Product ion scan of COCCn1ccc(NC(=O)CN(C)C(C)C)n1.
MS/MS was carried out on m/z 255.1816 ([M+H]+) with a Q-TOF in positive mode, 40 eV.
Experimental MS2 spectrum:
#|M/Z|Abund %
1|83.061|3
2|84.056|5
3|86.097|100
4|93.045|3
5|110.072|56
6|122.072|5
7|142.098|54
8|154.098|3
